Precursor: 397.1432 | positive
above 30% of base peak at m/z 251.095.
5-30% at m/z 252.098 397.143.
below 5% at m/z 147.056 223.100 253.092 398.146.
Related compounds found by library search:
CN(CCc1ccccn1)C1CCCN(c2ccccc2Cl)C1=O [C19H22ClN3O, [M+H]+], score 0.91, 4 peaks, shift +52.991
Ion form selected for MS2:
[M+H]+
Write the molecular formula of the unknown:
C21H21ClN4O2
Major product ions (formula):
251.095 C13H16ClN2O+, 147.056 C8H7N2O+
Deduced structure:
CC(c1nc2ccccc2c(=O)[nH]1)N1CCN(Cc2ccc(Cl)cc2)C(=O)C1
Instrument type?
Bruker timsTOF Pro 2
Energy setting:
20 eV
Collision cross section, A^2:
193.8
